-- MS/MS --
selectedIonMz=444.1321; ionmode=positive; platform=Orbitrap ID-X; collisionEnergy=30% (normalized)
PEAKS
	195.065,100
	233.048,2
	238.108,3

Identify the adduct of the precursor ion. [M+H]+
State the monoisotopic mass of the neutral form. 443.1248
Formulas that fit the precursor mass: C22H22ClN3O5 (+0.1 ppm), C21H14FN9O2 (-1.4 ppm), C14H20F3N5O8 (-3.6 ppm); 124 CHNOPSFCl formulas within 5 ppm
Composition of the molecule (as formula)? C22H22ClN3O5
If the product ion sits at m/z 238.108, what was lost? C10H7ClN2O
Annotated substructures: amide; methoxy; benzene ring; aryl chloride
Report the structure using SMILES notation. COc1cc(C(=O)NCCn2nc(-c3ccc(Cl)cc3)ccc2=O)cc(OC)c1OC
